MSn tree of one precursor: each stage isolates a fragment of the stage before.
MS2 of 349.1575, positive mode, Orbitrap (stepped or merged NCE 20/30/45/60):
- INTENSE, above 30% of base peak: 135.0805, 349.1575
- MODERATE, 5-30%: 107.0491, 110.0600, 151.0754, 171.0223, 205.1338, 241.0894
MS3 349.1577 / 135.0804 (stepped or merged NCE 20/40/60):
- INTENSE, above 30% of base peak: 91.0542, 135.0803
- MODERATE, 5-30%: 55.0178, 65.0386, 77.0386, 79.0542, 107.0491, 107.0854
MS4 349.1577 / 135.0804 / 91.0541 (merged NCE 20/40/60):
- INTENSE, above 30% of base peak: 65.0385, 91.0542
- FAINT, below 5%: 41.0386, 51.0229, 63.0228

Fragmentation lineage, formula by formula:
C18H25N2O3S+, minus C9H14N2O2S gives C9H11O+, minus C2H4O gives C7H7+
{"adduct": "[M+H]+", "formula": "C18H24N2O3S", "smiles": "c1ccnc(CNS(=O)(=O)c2ccc(OCCC)c(C(C)C)c2)c1", "name": "3-isopropyl-4-propoxy-N-(2-pyridinylmethyl)benzenesulfonamide"}
